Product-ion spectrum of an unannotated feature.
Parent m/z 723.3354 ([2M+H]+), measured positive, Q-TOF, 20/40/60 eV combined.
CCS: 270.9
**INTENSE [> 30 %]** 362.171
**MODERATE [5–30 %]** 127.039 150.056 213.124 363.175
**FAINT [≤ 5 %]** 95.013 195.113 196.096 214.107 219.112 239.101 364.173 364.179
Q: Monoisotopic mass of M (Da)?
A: 361.1638
Q: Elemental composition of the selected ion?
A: C36H47N6O10+
Q: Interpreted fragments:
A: 362.171 C18H24N3O5+, 213.124 C10H17N2O3+, 150.056 C8H8NO2+, 127.039 C6H7O3+
Q: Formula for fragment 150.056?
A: C8H8NO2+
Q: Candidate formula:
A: C18H23N3O5
Q: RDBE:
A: 9
Q: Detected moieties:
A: ester; amide; methoxy; pyrrolidine
Q: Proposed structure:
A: COC(=O)C1(C(=O)NC2CCN(C(=O)c3conc3C3CCC3)C2)CC1
